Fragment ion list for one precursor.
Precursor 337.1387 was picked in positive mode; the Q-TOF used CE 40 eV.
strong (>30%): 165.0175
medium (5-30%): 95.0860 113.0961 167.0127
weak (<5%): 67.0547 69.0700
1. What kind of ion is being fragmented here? [M+H]+
2. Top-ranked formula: C17H21FN2O2S
3. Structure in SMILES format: O1CCC(C(C)NC(=O)NCc2cc3cc(F)ccc3s2)CC1
